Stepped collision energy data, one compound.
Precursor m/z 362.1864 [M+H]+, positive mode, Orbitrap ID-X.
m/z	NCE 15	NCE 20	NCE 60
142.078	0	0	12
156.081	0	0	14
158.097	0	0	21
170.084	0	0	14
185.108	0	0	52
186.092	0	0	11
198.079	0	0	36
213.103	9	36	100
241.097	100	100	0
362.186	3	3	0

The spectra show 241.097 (C14H13N2O2+) as the strongest signal at low energy, with 213.103 (C13H13N2O+) taking its place at high energy.
{"fragments": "241.097 C14H13N2O2+; 213.103 C13H13N2O+; 198.079 C12H10N2O+; 185.108 C12H13N2+; 170.084 C11H10N2+", "formula": "C22H23N3O2", "smiles": "CCN(C(=O)Cn1nc(-c2ccc(C)c(C)c2)ccc1=O)c1ccccc1"}
